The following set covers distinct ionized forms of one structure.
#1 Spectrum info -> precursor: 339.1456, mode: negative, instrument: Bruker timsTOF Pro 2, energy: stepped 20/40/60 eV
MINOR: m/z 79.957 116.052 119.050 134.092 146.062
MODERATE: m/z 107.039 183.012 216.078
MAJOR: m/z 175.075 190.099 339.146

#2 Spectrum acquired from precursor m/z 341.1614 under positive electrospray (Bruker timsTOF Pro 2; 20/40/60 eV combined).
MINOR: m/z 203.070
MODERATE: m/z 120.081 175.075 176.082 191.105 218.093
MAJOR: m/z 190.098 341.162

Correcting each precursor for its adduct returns 340.1529 from 339.1456 as [M-H]-, 340.1541 from 341.1614 as [M+H]+.
- State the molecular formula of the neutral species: C18H20N4O3
- Fragment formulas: from the [M-H]- precursor, 190.099 C10H12N3O-, 146.062 C9H8NO-, 119.050 C8H7O-
- Which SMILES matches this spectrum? Cn1[nH]c(=O)c2c(C)c(CC(=O)Nc3ccc(OC)cc3)c(C)nc21
